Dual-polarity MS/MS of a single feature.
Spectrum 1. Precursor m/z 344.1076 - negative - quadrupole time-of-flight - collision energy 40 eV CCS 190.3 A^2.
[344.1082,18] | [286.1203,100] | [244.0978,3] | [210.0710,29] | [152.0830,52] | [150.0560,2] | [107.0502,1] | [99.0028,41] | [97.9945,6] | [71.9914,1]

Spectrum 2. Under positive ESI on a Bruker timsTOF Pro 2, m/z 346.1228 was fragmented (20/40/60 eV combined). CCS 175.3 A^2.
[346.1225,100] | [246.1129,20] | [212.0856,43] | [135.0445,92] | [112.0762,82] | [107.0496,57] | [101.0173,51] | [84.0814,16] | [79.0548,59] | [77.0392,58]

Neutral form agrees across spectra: 345.1149 from 344.1076 as [M-H]-, 345.1155 from 346.1228 as [M+H]+.
Determine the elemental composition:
C17H19N3O3S
Assign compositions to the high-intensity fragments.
from the [M-H]- precursor, 210.0710 C9H12N3OS-, 99.0028 C3H3N2S-, 97.9945 C3H2N2S-
What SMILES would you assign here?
O=C(Nc1nccs1)C1CCN(C(=O)C2CC2c2ccco2)CC1
Proper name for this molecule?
rac-1-[(1R,2R)-2-(furan-2-yl)cyclopropanecarbonyl]-N-(1,3-thiazol-2-yl)piperidine-4-carboxamide
